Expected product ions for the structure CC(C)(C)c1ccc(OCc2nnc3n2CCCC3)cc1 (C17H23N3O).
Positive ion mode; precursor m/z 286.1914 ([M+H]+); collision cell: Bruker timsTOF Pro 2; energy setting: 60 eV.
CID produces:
136.0874[100] <C7H10N3+>
122.0718[11] <C6H8N3+>
110.0715[8] <C5H8N3+>
97.0636[5]
96.0560[4] <C4H6N3+>
95.0607[6]
78.0339[3]
Collision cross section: 178.3
